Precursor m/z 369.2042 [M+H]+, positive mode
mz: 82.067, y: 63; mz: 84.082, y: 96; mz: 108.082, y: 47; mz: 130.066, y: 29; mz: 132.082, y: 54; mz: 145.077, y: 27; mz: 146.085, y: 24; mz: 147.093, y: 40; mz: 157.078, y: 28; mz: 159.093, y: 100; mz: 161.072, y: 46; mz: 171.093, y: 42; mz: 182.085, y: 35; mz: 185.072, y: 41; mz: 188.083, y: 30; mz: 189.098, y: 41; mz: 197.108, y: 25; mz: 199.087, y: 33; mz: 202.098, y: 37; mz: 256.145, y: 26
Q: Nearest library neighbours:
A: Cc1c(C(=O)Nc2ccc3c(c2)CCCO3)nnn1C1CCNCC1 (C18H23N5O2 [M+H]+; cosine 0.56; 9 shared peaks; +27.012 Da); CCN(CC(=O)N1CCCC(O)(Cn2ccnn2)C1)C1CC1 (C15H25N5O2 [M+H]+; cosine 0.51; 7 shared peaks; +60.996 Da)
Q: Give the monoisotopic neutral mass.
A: 368.1961
Q: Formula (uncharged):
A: C19H24N6O2
Q: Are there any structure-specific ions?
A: 84.082 = tetrahydropyridinium (piperidine type)
Q: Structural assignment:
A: Cc1c(C(=O)Nc2ccc3c(c2)CCCC(=O)N3)nnn1C1CCNCC1
Q: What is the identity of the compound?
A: 5-methyl-N-(2-oxo-2,3,4,5-tetrahydro-1H-1-benzazepin-7-yl)-1-(piperidin-4-yl)-1H-1,2,3-triazole-4-carboxamide
Q: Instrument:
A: Bruker timsTOF Pro 2
Q: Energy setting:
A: 60 eV
Q: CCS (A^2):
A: 211.0
